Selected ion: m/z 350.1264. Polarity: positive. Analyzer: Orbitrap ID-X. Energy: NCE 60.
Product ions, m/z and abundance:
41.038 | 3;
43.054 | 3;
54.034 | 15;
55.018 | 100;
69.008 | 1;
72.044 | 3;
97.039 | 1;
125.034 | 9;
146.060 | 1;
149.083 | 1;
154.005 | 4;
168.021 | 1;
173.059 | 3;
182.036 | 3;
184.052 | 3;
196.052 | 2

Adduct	[M+H]+
Formula	C17H20ClN3O3
Smiles	o1nc(C(C)C)nc1CCC(=O)N1CC(C)Oc2c(Cl)cccc21
Name	1-(8-chloro-2-methyl-3,4-dihydro-2H-1,4-benzoxazin-4-yl)-3-[3-(propan-2-yl)-1,2,4-oxadiazol-5-yl]propan-1-one
